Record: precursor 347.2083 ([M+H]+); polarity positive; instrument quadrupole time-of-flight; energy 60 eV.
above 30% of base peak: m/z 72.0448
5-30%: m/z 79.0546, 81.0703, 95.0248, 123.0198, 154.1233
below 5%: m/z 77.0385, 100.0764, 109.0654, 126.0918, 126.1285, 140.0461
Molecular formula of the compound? C18H26N4O3
Molecular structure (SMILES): CN(C)C(=O)C1CCCC(NC(=O)c2cnc(OCC3CC3)cn2)C1
